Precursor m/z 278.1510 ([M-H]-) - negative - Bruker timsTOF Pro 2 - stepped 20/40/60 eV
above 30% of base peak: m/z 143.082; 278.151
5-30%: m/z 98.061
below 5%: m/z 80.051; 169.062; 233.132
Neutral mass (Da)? 279.1583. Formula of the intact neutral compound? C14H21N3O3. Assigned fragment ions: 143.082 C6H11N2O2-, 98.061 C5H8NO-. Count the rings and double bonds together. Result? 6. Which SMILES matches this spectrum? CC(C)c1[nH]ccc1C(=O)N1CCCC(O)(C(N)=O)C1.
